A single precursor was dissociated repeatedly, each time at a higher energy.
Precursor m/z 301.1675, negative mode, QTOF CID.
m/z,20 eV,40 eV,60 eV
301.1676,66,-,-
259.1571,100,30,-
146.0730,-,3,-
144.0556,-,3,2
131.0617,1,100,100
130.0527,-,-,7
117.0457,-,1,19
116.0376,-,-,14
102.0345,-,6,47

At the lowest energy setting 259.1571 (C14H19N4O-) is the base peak; at the highest, 131.0617 (C8H7N2-) is.
Q: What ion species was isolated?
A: [M-H]-
Q: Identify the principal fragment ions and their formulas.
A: 259.1571 C14H19N4O-, 131.0617 C8H7N2-, 117.0457 C7H5N2-, 116.0376 C7H4N2-, 102.0345 C7H4N-
Q: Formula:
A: C16H22N4O2
Q: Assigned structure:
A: c1ccc2c(c1)nc(CNC(=O)C(NC(C)=O)C(C)C)n2C
